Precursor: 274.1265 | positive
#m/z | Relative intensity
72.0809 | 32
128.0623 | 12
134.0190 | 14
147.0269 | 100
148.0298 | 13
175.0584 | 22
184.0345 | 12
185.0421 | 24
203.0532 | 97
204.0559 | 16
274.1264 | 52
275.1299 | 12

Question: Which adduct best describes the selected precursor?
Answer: [M+H-H2O]+
Question: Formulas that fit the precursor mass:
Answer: C16H21NO2S (+1.7 ppm), C16H18FNO3 (+9.3 ppm), C13H25NO2S2 (-9.9 ppm); 21 CHNOPSFCl formulas within 10 ppm
Question: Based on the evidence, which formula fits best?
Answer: C16H21NO2S
Question: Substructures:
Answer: amide, alcohol, benzene ring, thiophene
Question: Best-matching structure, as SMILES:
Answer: c1sc2ccccc2c1CCCC(=O)NCC(C)(C)O
Question: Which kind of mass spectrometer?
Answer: Bruker timsTOF Pro 2
Question: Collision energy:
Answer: stepped 20/40/60 eV
Question: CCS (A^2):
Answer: 155.5
